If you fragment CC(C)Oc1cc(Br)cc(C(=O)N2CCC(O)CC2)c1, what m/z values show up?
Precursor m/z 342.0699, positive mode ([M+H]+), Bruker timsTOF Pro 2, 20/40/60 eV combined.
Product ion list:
major (above 30% of base peak)	142.950 [C5H4Br+],170.945 [C6H4BrO+],198.940 [C7H4BrO2+],240.986 [C10H10BrO2+],342.070 [C15H21BrNO3+]
moderate (5-30%)	84.081 [C5H10N+]
minor (below 5%)	282.013 [C12H13BrNO2+],324.060 [C15H19BrNO2+]
